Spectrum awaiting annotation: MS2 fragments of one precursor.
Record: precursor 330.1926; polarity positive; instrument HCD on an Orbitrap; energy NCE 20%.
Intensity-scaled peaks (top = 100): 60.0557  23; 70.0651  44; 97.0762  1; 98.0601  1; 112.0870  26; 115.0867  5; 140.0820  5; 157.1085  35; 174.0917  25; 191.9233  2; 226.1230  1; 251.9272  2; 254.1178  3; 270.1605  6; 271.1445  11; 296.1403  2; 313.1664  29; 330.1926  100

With [M+H]+ as the ion type, we get M = 330.1926 - 1.0073 = 329.1853.
13 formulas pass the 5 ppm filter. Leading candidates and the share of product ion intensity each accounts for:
C17H23N5O2 +0.5 ppm, 97%
C14H24FN5O3 -3.0 ppm, 86%
C12H24ClN9 +3.1 ppm, 73%
C12H23F4N5O +4.4 ppm, 83%
The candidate C17H23N5O2 wins on explained fragment intensity; error +0.5 ppm, RDBE 9.
Product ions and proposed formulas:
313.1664 C17H21N4O2+, loss of ammonia (H3N)
271.1445 C16H19N2O2+, loss of CH5N3
174.0917 C11H12NO+, loss of C6H12N4O
157.1085 C6H13N4O+, loss of C11H11NO
112.0870 C5H10N3+, loss of C12H14N2O2
70.0651 C4H8N+, loss of C13H16N4O2
60.0557 CH6N3+, loss of C16H18N2O2
Fragment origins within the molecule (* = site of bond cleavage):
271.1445 *CCCC(N)C(=O)Nc1cc(OC)c2ccccc2c1
174.0917 *Nc1cc(OC)c2ccccc2c1
157.1085 *C(=O)C(N)CCCN=C(N)N
70.0651 *CCCC(*)N
Output: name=H-Arg-4MbetaNA; formula=C17H23N5O2; smiles=COc1cc(NC(=O)C(N)CCCN=C(N)N)cc2ccccc12
Stereoisomers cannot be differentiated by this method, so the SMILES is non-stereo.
